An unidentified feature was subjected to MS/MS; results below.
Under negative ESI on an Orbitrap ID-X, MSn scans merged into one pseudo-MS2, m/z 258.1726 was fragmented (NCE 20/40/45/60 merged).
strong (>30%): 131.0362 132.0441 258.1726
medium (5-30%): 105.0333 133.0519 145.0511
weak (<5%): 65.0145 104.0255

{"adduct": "[M-H]-", "formula": "C14H21N5", "smiles": "CCCN1CCC(CNc2nccc3[nH]cnc23)C1"}
